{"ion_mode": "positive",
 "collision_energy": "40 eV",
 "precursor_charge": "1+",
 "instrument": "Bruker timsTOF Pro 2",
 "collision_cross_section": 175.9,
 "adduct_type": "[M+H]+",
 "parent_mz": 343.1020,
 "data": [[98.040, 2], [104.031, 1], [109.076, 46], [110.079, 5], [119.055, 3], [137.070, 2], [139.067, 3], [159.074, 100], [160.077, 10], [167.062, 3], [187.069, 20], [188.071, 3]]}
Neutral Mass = 342.0940
Precursor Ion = C14H14F3N4O3+
Fragments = 139.067 C7H8FN2+; 109.076 C6H9N2+
Formula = C14H13F3N4O3
Rdbe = 9
Groups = amide; nitro; benzene ring; pyrazole; aryl fluoride
Smiles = Cc1nn(C(F)F)c(C)c1CC(=O)Nc1ccc(F)cc1[N+](=O)[O-]
